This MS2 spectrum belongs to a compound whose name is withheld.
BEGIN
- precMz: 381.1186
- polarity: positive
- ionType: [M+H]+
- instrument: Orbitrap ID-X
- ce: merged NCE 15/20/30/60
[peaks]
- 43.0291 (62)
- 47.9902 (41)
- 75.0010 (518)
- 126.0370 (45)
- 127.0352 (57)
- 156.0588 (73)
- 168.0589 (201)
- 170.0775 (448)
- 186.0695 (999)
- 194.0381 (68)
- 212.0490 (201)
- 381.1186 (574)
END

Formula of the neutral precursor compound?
C17H18F2N4O2S
Predicted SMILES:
O=C(Nc1nnc(C2CCOCC2)s1)NC1CC1c1c(F)cccc1F
